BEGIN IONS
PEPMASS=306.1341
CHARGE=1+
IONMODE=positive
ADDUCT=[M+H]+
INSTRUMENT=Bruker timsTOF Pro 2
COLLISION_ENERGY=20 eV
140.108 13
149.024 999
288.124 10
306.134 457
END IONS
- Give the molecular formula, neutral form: C16H19NO5
- Proper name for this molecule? 3-[1-(1,3-dioxaindane-5-carbonyl)piperidin-3-yl]propanoic acid
- Any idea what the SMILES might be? O=C(O)CCC1CCCN(C(=O)c2ccc3c(c2)OCO3)C1
